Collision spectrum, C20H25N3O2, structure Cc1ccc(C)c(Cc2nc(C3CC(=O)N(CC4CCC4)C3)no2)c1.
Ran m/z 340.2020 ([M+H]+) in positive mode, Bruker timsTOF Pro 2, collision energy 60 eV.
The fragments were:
- large, over 30%: 119.0861
- medium, 5 to 30%: 91.0547, 84.0561, 84.0448, 126.0667, 81.0449, 98.0714, 117.0701, 104.0618, 109.0403, 103.0544
- small, up to 5%: 77.0388, 99.0556, 115.0548, 79.0542, 93.0699
